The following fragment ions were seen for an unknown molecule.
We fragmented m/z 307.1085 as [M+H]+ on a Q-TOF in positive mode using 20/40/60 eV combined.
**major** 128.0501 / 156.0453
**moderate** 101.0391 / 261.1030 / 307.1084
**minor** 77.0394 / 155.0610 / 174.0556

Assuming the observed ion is [M+H]+, M is 307.1085 - 1.0073 = 306.1012 Da.
A 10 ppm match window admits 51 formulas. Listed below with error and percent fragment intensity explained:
C15H15FN2O4 -1.2 ppm, 100%
C18H14N2O3 +2.6 ppm, 100%
C8H12F2N8O3 +3.9 ppm, 100%
C12H15N6O2P +5.9 ppm, 100%
Result: C18H14N2O3 (+2.6 ppm, RDBE 13). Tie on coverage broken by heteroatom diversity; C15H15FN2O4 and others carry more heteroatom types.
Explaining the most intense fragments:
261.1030 C17H13N2O+, loss of formic acid (or H2O + CO) (CH2O2)
156.0453 C10H6NO+, loss of C8H9NO2
128.0501 C9H6N+, loss of C9H9NO3
101.0391 C8H5+, loss of C10H10N2O3
Candidate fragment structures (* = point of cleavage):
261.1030 *C(NC(=O)c1cccc2cccnc12)c1ccccc1
156.0453 *C(=O)c1cccc2cccnc12
128.0501 *c1cccc2cccnc12
Identified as 2-phenyl-2-[(quinolin-8-yl)formamido]acetic acid (C18H14N2O3); SMILES: O=C(NC(C(=O)O)c1ccccc1)c1cccc2cccnc12
